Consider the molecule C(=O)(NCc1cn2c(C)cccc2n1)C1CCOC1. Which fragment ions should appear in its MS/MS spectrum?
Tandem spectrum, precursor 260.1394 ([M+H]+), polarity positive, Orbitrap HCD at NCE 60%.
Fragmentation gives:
abundant (30-100%) at m/z 145.0758 [C9H9N2+].
less abundant (5-30%) at m/z 135.0551 / 119.0602 [C7H7N2+].
low abundance (0-5%) at m/z 110.0599 [C6H8NO+].
